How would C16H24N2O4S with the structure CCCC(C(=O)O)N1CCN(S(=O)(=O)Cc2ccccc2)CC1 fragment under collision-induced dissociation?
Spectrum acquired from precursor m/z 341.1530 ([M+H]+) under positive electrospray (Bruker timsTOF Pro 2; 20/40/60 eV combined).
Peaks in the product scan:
mz,intensity
83.061,2
84.069,9
91.055,100
141.139,6
183.114,2
185.129,12
231.186,7
277.192,34
295.148,6
341.154,25
CCS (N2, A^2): 178.5
